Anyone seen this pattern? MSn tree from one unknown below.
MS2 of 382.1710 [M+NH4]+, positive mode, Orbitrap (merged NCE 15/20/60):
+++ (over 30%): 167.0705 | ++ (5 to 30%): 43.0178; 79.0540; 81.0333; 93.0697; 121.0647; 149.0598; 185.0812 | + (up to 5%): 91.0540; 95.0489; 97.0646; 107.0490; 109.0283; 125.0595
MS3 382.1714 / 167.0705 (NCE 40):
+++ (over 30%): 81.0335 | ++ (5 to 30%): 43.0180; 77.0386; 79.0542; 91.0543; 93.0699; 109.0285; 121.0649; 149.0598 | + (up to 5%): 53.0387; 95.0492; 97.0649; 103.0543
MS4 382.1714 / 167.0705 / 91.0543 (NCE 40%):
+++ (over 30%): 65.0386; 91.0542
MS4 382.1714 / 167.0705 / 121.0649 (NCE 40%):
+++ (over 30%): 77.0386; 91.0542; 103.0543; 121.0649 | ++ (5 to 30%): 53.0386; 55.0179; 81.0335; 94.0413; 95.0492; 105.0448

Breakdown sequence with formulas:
C15H28NO10+, minus C6H17NO7 gives C9H11O3+, minus C2H4O3 gives C7H7+
C15H28NO10+, minus C6H17NO7 gives C9H11O3+, minus CH2O2 gives C8H9O+
- What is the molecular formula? C15H24O10
- Which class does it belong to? Terpene glycosides
- Structure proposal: CC1(O)CC(O)C2(O)C=COC(OC3OC(CO)C(O)C(O)C3O)C12
- What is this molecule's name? Harpagide
- Known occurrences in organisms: Scrophularia ningpoensis, Harpagophytum procumbens, among others
